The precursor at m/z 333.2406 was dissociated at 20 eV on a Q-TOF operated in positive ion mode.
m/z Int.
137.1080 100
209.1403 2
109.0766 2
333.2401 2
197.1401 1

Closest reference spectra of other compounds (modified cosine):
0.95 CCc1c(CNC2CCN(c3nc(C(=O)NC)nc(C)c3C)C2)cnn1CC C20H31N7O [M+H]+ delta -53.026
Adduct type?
[M+H]+
Possible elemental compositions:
C19H31F3O (+1.9 ppm), C17H28N6O (+2.6 ppm), C16H33ClN4O (-2.9 ppm), C17H36N2S2 (+4.0 ppm), C16H32N2O5 (+6.6 ppm); 14 CHNOPSFCl formulas within 10 ppm
Predicted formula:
C17H28N6O
Inferred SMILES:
C1CCN(Cc2c(C)nn(CC)c2C)CC1(O)Cc1nncn1C
